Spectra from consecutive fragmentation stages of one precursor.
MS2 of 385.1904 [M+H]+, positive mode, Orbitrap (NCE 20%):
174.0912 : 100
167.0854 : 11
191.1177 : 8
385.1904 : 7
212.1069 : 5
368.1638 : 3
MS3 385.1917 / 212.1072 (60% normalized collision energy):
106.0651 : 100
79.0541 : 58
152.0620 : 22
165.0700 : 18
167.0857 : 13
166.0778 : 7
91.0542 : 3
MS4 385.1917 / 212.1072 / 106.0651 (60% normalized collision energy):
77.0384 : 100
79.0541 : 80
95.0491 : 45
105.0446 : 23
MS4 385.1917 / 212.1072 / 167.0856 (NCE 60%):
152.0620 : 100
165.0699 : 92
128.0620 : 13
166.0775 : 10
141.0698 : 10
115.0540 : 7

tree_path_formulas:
C25H25N2O2+, minus C11H11NO gives C14H14NO+, minus C7H6O gives C7H8N+
C25H25N2O2+, minus C11H11NO gives C14H14NO+, minus CH3NO gives C13H11+
FORMULA	C25H24N2O2
CLASS	Diphenylmethanes
SMILES	COc1ccc2[nH]cc(CCNC(=O)C(c3ccccc3)c3ccccc3)c2c1
